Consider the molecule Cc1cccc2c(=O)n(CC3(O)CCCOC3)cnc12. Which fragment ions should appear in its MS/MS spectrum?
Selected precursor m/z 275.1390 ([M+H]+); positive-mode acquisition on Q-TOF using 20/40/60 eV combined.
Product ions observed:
    79.0552 -> 2.1 "C6H7+"
    91.0550 -> 6.2
    106.0662 -> 3.9
    116.0504 -> 5.3
    118.0655 -> 6.0
    134.0611 -> 2.4
    144.0464 -> 6.7 "C9H6NO+"
    161.0721 -> 100.0 "C9H9N2O+"
    275.1396 -> 85.6 "C15H19N2O3+"
CCS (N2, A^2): 161.4
